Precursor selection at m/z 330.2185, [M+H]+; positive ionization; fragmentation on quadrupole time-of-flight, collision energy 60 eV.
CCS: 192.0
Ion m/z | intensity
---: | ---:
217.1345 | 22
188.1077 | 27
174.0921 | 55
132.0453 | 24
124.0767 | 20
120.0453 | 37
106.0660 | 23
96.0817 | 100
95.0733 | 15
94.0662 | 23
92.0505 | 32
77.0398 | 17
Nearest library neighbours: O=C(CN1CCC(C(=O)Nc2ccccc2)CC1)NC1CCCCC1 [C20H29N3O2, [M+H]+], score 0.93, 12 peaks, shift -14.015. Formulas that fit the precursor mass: C17H32NO3P (-2.3 ppm), C19H27N3O2 (+2.7 ppm), C18H32ClNO2 (-2.8 ppm); 19 CHNOPSFCl formulas within 10 ppm. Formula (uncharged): C19H27N3O2. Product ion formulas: 174.0921 C11H12NO+; 120.0453 C7H6NO+; 96.0817 C6H10N+. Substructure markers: 77.0398 = phenyl. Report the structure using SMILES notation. O=C(CN1CCC(C(=O)Nc2ccccc2)CC1)NC1CCCC1.
